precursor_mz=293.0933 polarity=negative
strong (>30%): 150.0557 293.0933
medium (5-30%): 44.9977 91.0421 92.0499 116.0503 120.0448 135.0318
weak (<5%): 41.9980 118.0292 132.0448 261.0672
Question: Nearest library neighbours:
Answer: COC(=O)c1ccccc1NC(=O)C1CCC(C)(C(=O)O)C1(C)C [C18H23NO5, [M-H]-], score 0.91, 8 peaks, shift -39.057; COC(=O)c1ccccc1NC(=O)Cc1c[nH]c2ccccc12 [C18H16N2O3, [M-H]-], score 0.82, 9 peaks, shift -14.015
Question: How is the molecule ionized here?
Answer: [M-H]-
Question: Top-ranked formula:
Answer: C17H14N2O3
Question: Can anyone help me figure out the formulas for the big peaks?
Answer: 150.0557 C8H8NO2-, 135.0318 C7H5NO2-, 132.0448 C8H6NO-, 120.0448 C7H6NO-, 116.0503 C8H6N-, 92.0499 C6H6N-, 91.0421 C6H5N-, 44.9977 CHO2-
Question: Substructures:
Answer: ester; amide; methoxy; benzene ring; indole
Question: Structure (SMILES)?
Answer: COC(=O)c1ccccc1NC(=O)c1c[nH]c2ccccc12
Question: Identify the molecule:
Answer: Cephalandole B
Question: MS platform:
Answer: Orbitrap ID-X
Question: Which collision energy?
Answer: stepped or merged NCE 20/30/45/60
